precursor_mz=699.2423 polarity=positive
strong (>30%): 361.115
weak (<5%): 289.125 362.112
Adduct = [2M+Na]+
Neutral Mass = 338.1258
Formula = C14H19ClN6O2
Precursor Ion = C28H38Cl2N12NaO4+
Instrument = Bruker timsTOF Pro 2
Collision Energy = 20 eV
Ccs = 255.6
